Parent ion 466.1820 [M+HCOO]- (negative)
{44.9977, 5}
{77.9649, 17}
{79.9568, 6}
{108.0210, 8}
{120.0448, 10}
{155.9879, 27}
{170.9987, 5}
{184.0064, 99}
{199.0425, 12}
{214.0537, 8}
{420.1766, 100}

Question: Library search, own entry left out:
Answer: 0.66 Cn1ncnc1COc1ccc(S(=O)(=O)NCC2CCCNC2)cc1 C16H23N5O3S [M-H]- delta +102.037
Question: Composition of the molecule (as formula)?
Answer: C21H28FN3O3S
Question: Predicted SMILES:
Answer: O(CCC)c1ccc(S(=O)(=O)NCCN2CCN(c3ccc(F)cc3)CC2)cc1
Question: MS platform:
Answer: Orbitrap ID-X
Question: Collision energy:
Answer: NCE 15/20/60 merged
